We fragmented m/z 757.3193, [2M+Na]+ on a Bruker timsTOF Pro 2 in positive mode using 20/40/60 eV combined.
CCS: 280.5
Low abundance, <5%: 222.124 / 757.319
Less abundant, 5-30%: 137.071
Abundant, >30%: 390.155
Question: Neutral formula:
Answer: C19H21N5O3
Question: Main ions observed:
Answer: 222.124 C11H16N3O2+, 137.071 C7H9N2O+
Question: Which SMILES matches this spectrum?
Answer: CC(C)c1cc(C(=O)N2CCOCC2c2noc(-c3ccccc3)n2)n[nH]1
Question: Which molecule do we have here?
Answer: 3-(5-phenyl-1,2,4-oxadiazol-3-yl)-4-[5-(propan-2-yl)-1H-pyrazole-3-carbonyl]morpholine
